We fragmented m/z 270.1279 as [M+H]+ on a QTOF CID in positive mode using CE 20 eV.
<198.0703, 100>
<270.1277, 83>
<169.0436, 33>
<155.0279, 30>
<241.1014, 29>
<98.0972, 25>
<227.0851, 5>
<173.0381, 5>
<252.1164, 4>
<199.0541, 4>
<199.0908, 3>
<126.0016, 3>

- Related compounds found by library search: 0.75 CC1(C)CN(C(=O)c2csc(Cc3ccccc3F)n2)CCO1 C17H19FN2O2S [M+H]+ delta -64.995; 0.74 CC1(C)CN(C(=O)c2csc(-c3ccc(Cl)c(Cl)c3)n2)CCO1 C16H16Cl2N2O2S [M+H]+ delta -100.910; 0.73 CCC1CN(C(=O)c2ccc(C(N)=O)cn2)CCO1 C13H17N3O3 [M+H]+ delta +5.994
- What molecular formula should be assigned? C12H19N3O2S
- Inferred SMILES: CC1(C)CN(C(=O)c2csc(CCN)n2)CCO1
- What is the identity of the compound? 2-[4-(2,2-dimethylmorpholine-4-carbonyl)-1,3-thiazol-2-yl]ethan-1-amine
